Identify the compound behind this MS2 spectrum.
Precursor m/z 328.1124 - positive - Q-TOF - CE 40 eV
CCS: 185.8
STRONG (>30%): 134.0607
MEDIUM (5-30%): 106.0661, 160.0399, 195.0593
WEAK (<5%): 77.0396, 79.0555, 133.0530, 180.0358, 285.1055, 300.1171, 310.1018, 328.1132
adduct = [M+H]+
neutral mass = 327.1041
precursor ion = C17H18N3O2S+
fragments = 195.0593 C9H11N2OS+, 160.0399 C9H6NO2+, 134.0607 C8H8NO+
formula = C17H17N3O2S
rdbe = 11
groups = amide; pyridine; furan; thiazole
smiles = Cc1ccc2oc(C(=O)Nc3nc4c(s3)CCC4(C)C)cc2n1
